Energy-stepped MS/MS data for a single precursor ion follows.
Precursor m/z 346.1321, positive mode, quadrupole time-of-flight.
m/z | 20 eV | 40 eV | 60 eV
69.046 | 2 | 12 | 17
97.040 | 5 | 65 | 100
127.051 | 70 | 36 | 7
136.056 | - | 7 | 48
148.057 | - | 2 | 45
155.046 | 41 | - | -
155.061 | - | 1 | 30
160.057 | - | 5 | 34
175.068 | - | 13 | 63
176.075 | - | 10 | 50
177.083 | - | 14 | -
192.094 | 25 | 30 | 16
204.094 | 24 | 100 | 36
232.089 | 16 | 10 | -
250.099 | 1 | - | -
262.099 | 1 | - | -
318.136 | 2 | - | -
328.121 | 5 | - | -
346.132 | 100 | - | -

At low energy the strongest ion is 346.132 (C16H17FN5O3+), but at high energy 97.040 (C4H5N2O+) outgrows it.
ADDUCT: [M+H]+
FRAGMENTS: 232.089 C12H11FN3O+; 204.094 C11H11FN3+; 192.094 C10H11FN3+; 177.083 C10H10FN2+; 175.068 C10H8FN2+; 160.057 C10H7FN+; 155.046 C6H7N2O3+; 127.051 C5H7N2O2+
FORMULA: C16H16FN5O3
SMILES: Cc1ccc(F)c(-c2cc(NC(=O)COCc3nc(C)no3)[nH]n2)c1
